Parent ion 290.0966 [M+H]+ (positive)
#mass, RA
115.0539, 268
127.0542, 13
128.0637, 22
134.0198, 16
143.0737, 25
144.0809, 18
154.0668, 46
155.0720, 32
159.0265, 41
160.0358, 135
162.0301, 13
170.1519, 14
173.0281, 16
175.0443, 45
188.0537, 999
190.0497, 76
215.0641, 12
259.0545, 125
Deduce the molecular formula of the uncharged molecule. C14H15N3O2S
SMILES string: CNC(=O)NC(=O)CNc1cccc(-c2ccsc2)c1
Name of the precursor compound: 3-methyl-1-(2-{[3-(thiophen-3-yl)phenyl]amino}acetyl)urea
Instrument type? Bruker timsTOF Pro 2
Which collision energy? stepped 20/40/60 eV
Collision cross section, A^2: 171.7
